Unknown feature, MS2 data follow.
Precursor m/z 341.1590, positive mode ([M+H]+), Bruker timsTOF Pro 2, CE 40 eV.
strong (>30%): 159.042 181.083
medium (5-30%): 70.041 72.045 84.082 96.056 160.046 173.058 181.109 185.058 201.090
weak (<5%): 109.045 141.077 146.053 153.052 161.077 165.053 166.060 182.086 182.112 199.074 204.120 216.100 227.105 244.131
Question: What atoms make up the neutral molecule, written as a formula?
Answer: C16H19F3N4O
Question: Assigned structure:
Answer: CC(C(=O)NC(C)(C)Cc1ccc(C(F)(F)F)cc1)n1cncn1
Question: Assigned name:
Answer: N-{2-methyl-1-[4-(trifluoromethyl)phenyl]propan-2-yl}-2-(1H-1,2,4-triazol-1-yl)propanamide
